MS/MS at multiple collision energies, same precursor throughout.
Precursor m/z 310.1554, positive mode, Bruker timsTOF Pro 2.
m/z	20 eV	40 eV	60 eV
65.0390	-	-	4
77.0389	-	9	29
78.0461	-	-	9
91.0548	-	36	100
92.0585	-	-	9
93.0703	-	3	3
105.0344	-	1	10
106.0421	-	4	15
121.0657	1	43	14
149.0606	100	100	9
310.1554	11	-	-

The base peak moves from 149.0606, C9H9O2+, at the lowest energy to 91.0548, C7H7+, at the highest.
adduct: [M+H]+
formula: C18H19N3O2
smiles: c1cc(C(=O)N(CCC#N)Cc2ccccn2)cc(OC)c1C
